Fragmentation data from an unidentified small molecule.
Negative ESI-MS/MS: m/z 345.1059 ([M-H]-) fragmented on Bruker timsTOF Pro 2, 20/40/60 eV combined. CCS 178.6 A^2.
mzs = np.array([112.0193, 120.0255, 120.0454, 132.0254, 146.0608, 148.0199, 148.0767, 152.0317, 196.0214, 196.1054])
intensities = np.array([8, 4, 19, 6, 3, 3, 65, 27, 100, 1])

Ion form [M-H]-; neutral M computed as 345.1059 + 1.0073 = 346.1132.
Accurate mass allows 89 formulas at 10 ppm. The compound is C18H16F2N2O3 (+0.8 ppm, 11 rings plus double bonds).
Explaining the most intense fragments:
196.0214 C9H4F2NO2-, loss of C9H11NO
152.0317 C8H4F2N-, loss of C10H11NO3
148.0767 C9H10NO-, loss of C9H5F2NO2
132.0254 C8H3FN-, loss of C10H12FNO3
120.0454 C7H6NO-, loss of C11H9F2NO2
Everything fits O=C(NCC(=O)N1CCCc2cccc(O)c21)c1ccc(F)cc1F, a C18H16F2N2O3 molecule.
